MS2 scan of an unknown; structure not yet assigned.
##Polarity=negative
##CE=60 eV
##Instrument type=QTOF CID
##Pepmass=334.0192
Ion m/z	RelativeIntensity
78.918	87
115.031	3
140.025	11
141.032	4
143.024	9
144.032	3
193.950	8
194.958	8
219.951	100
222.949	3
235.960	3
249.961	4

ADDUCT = [M-H]-
NEUTRAL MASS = 335.0269
FRAGMENTS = 219.951 C8H3BrN3-; 194.958 C7H4BrN2-; 193.950 C7H3BrN2-; 140.025 C8H2N3-; 78.918 Br-
FORMULA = C14H14BrN3O2
SMILES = O=C(c1c[nH]c2ncc(Br)cc12)N1CCOCC12CC2
